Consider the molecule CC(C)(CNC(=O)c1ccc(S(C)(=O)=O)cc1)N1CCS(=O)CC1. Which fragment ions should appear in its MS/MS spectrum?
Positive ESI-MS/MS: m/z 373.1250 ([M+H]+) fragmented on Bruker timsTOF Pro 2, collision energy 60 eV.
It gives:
mz=121.0291 int=100
mz=183.0118 int=47 [C8H7O3S+]
mz=93.0342 int=20
mz=120.0218 int=5
mz=92.0260 int=5
mz=120.0491 int=4 [C4H10NOS+]
mz=185.0092 int=4
mz=155.0176 int=3 [C7H7O2S+]
Collision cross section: 194.9
